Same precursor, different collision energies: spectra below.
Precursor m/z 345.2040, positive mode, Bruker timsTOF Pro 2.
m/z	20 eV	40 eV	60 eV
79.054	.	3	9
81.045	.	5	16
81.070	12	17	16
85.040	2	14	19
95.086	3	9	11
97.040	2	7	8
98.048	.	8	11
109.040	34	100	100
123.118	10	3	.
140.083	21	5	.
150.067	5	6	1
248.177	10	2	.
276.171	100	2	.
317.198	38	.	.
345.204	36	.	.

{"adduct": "[M+H]+", "fragments": "123.118 C9H15+; 109.040 C5H5N2O+; 95.086 C7H11+; 85.040 C3H5N2O+; 81.070 C6H9+; 81.045 C4H5N2+", "formula": "C17H24N6O2", "smiles": "Cc1nnc(Cn2nnc(C(=O)NCCC3CC4CCC3C4)c2C)o1"}
